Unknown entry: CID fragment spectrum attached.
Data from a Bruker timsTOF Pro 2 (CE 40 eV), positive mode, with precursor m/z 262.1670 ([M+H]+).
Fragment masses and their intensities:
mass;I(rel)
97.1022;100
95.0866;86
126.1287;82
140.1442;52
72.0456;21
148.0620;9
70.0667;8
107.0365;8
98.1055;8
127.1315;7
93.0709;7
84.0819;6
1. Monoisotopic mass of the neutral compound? 261.1590
2. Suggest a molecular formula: C13H19N5O
3. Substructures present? amide; nitrile
4. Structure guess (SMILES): c1(C#N)ncn(CC(=O)N(C)C2CCC(C)CC2)n1
5. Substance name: 2-(3-cyano-1H-1,2,4-triazol-1-yl)-N-methyl-N-(4-methylcyclohexyl)acetamide
